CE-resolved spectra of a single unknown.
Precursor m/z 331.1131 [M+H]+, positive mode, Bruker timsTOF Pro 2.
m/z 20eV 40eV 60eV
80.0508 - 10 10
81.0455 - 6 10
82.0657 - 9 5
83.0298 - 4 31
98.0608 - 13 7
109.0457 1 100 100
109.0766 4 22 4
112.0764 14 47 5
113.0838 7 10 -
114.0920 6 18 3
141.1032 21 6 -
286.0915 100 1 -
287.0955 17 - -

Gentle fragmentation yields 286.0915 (C13H17FNO3S+) as the main ion, while stronger fragmentation makes 109.0457 (C7H6F+) the main ion.
{"formula": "C14H19FN2O4S", "smiles": "COCC1(C(N)=O)CCCN1S(=O)(=O)c1cc(F)ccc1C", "name": "1-(5-fluoro-2-methylbenzenesulfonyl)-2-(methoxymethyl)pyrrolidine-2-carboxamide"}
